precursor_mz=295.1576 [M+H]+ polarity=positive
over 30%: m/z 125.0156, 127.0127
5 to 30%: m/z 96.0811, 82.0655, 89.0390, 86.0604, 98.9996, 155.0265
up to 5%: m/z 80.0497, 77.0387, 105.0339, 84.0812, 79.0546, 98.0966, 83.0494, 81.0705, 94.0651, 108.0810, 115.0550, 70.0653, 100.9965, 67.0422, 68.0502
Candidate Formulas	C16H23ClN2O (+1.5 ppm), C12H24FN2O3P (-1.8 ppm), C9H20ClFN8 (+6.7 ppm), C9H17F3N8 (-8.5 ppm); 23 CHNOPSFCl formulas within 10 ppm
Formula	C16H23ClN2O
Fragments	125.0156 C7H6Cl+; 96.0811 C6H10N+; 89.0390 C7H5+; 86.0604 C4H8NO+; 82.0655 C5H8N+
Diagnostic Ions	125.0156 = chlorobenzyl, 84.0812 = tetrahydropyridinium (piperidine type), 77.0387 = phenyl
Rdbe	6
Smiles	NC(=O)CC1CCN(CCCc2ccc(Cl)cc2)CC1
Name	2-{1-[3-(4-chlorophenyl)propyl]piperidin-4-yl}acetamide
Instrument	Bruker timsTOF Pro 2
Collision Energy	60 eV
Ccs	165.0
